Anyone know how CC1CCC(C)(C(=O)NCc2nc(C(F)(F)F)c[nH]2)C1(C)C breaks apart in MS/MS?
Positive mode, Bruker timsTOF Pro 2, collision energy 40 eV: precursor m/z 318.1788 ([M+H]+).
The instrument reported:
big peaks (30-100%): [125.133 [C9H17+],83.086 [C6H11+],69.071 [C5H9+]]
mid-size peaks (5-30%): [149.033 [C5H4F3N2+]]
small peaks (0-5%): [166.059 [C5H7F3N3+]]
